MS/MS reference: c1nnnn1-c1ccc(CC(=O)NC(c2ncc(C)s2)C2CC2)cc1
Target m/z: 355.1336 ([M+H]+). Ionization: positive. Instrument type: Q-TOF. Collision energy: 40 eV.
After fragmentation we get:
over 30%: [137.030 [C7H7NS+],150.037 [C8H8NS+],152.053 [C8H10NS+]]
5 to 30%: [112.022 [C5H6NS+],131.061]
up to 5%: [73.011,118.065 [C8H8N+],119.073,136.023 [C7H6NS+]]
Collision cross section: 189.6
